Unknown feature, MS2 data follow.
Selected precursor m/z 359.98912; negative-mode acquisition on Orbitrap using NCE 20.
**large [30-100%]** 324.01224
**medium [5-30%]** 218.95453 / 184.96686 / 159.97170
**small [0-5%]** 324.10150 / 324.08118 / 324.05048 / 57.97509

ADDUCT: [M+Cl]-
FORMULA: C14H13Cl2N3S
SMILES: n1ccccc1CCNC(=S)Nc1ccc(Cl)c(Cl)c1
